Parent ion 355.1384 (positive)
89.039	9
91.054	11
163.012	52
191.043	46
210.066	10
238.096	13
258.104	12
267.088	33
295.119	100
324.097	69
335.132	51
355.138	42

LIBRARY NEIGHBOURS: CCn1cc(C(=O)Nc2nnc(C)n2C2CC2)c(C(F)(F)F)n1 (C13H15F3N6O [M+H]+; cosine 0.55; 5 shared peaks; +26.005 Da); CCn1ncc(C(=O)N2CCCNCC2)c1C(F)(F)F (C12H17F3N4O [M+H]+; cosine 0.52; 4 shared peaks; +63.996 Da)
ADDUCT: [M+H]+
CANDIDATE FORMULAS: C13H27ClN4OS2 (-1.0 ppm), C16H17F3N4O2 (+2.2 ppm), C16H29Cl2O2P (+8.2 ppm); 83 CHNOPSFCl formulas within 10 ppm
FORMULA: C16H17F3N4O2
FRAGMENTS: 335.132 C16H17F2N4O2+; 324.097 C15H13F3N3O2+; 295.119 C16H15N4O2+; 267.088 C14H11N4O2+; 258.104 C14H13FN3O+; 238.096 C14H12N3O+; 191.043 C7H6F3N2O+; 163.012 C5H2F3N2O+
SMILES: CCn1cc(C(=O)Nc2cc(C(=O)NC)ccc2C)c(C(F)(F)F)n1
INSTRUMENT: Bruker timsTOF Pro 2
COLLISION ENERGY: 20/40/60 eV combined
CCS: 183.2
